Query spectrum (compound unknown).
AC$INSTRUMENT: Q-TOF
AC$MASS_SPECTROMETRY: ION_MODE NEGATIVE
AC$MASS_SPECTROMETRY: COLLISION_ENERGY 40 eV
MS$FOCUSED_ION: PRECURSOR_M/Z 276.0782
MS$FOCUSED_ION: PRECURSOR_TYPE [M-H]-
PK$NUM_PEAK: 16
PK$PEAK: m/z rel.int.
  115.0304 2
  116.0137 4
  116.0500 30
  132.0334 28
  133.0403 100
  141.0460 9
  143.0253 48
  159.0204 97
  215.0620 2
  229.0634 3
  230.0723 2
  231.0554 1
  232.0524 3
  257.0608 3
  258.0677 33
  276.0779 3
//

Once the [M-H]- adduct is accounted for, M = 276.0782 + 1.0073 = 277.0855 Da.
31 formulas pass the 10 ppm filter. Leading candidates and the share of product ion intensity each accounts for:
C7H13FN7O2P +0.9 ppm, 100%
C16H11N3O2 +1.3 ppm, 100%
C13H12FN3O3 -2.9 ppm, 100%
C6H18ClFN5O2P -5.7 ppm, 95%
Tied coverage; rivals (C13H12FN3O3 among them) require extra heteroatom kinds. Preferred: C16H11N3O2, +1.3 ppm, RDBE 13.
With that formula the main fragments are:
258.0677 C16H8N3O-, loss of water (H2O)
159.0204 C8H3N2O2-, loss of C8H7N
143.0253 C8H3N2O-, loss of C8H7NO
133.0403 C7H5N2O-, loss of C9H5NO
116.0500 C8H6N-, loss of C8H4N2O2
Output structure N#Cc1ccc(O)c(NC(=O)c2ccc3[nH]ccc3c2)c1, formula C16H11N3O2.
